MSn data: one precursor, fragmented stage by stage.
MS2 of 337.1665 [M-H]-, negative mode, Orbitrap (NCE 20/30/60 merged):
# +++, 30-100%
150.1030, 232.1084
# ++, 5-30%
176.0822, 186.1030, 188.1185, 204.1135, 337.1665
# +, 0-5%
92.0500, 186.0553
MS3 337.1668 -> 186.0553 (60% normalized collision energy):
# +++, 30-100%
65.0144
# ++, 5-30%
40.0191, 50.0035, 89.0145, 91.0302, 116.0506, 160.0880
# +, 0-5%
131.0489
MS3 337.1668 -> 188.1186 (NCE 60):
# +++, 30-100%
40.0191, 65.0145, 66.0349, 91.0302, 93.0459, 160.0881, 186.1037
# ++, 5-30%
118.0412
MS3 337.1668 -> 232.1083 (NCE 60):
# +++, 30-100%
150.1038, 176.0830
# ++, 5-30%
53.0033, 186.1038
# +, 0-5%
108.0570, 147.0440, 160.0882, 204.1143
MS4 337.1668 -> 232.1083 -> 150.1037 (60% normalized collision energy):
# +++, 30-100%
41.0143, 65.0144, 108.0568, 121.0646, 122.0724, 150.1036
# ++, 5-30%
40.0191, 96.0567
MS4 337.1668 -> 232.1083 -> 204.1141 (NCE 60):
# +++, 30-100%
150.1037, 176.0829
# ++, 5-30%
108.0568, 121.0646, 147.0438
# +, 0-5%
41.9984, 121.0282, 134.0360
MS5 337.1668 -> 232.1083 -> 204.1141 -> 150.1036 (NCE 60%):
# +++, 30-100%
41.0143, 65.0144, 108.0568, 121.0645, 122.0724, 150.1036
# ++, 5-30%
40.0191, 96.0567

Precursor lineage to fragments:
C19H21N4O2- -(C8H13N3)-> C11H8NO2-
C19H21N4O2- -(C8H7NO2)-> C11H14N3-
C19H21N4O2- -(C7H7N)-> C12H14N3O2- -(C4H2O2)-> C8H12N3-
C19H21N4O2- -(C7H7N)-> C12H14N3O2- -(CO)-> C11H14N3O- -(C3H2O)-> C8H12N3-
- Elemental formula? C19H22N4O2
- Output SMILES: c1(N2CC(C(=O)Nc3cc(C4CCCC4)[nH]n3)CC2=O)ccccc1
